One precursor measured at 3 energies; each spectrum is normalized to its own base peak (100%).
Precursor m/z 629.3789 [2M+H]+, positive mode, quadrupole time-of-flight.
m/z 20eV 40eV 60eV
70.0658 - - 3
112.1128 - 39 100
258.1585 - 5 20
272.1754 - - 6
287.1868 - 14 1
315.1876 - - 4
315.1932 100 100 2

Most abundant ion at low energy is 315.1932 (C16H23N6O+); at high energy it is 112.1128 (C7H14N+).
{"formula": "C16H22N6O", "smiles": "CC1CCN(CC(=O)Nc2cccc(-c3nnnn3C)c2)CC1"}
